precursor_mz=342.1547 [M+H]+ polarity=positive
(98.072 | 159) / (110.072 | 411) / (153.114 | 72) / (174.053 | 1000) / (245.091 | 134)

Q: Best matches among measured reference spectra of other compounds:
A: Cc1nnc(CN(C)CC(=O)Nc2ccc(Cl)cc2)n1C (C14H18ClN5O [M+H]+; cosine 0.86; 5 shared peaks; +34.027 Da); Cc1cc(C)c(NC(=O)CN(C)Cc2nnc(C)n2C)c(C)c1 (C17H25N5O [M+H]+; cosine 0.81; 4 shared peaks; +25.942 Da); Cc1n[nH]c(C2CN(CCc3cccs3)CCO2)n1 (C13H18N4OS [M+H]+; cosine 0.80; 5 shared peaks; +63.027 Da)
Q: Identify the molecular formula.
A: C15H18F3N5O
Q: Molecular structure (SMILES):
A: Cc1nnc(CN(C)CC(=O)Nc2cccc(C(F)(F)F)c2)n1C
Q: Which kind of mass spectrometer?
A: Bruker timsTOF Pro 2
Q: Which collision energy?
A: 40 eV
Q: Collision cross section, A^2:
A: 170.6
